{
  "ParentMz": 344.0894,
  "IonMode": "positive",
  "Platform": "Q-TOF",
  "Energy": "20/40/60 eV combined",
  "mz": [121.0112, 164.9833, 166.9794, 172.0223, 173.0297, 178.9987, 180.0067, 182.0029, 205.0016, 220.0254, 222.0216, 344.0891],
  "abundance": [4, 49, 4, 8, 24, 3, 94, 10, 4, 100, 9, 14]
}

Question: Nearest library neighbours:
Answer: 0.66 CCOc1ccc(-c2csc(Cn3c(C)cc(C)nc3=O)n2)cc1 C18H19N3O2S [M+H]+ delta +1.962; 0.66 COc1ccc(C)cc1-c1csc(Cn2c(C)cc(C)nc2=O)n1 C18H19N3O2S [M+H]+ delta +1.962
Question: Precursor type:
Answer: [M+H]+
Question: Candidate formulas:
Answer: C12H12F3N7S (-1.7 ppm), C17H17N3OS2 (+2.4 ppm), C13H23ClFNO2S2 (-6.3 ppm); 89 CHNOPSFCl formulas within 10 ppm
Question: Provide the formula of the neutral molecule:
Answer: C17H17N3OS2
Question: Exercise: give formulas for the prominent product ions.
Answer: 220.0254 C11H10NS2+, 205.0016 C10H7NS2+, 173.0297 C10H7NS+, 172.0223 C10H6NS+, 121.0112 C7H5S+
Question: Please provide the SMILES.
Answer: c1cc(-c2csc(Cn3c(C)cc(C)nc3=O)n2)ccc1SC
Question: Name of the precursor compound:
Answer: 4,6-dimethyl-1-({4-[4-(methylsulfanyl)phenyl]-1,3-thiazol-2-yl}methyl)-1,2-dihydropyrimidin-2-one
